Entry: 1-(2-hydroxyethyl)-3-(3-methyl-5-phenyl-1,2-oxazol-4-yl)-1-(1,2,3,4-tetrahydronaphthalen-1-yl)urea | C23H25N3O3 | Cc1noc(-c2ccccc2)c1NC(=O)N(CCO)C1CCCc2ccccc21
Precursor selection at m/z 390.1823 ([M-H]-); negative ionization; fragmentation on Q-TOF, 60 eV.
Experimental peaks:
          M/Z INTENSITY (%)           ion
      77.0390           100         C6H5-
     104.0491            17
     131.0366            28
     144.0451            15       C9H6NO-
     154.0644            16       C11H8N-
     156.0835            23
     160.0402            29
     171.0559            24     C10H7N2O-
     172.0653            23     C10H8N2O-
     184.0873            16     C11H10N3-
     199.0517            57    C11H7N2O2-
     244.1139            18
